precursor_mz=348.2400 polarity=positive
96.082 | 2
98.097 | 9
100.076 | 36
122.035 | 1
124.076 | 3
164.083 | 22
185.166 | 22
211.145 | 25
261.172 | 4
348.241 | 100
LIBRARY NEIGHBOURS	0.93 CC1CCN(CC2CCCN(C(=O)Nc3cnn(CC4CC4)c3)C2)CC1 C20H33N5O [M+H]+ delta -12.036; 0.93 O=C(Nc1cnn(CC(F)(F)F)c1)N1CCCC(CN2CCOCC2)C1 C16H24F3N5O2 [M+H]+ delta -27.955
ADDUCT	[M+H]+
CANDIDATE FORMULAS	C18H29N5O2 (+1.7 ppm), C13H30ClN9 (+4.2 ppm), C15H33N5O2S (-8.0 ppm), C13H27F2N9 (-8.7 ppm), C15H30F5N3 (-9.4 ppm); 14 CHNOPSFCl formulas within 10 ppm
FORMULA	C18H29N5O2
FRAGMENTS	211.145 C11H19N2O2+, 185.166 C10H21N2O+, 100.076 C5H10NO+
DIAGNOSTIC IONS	100.076 = methylene-morpholinium
SMILES	O=C(Nc1cnn(CC2CC2)c1)N1CCCC(CN2CCOCC2)C1
INSTRUMENT	Bruker timsTOF Pro 2
COLLISION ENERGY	stepped 20/40/60 eV
CCS	187.3
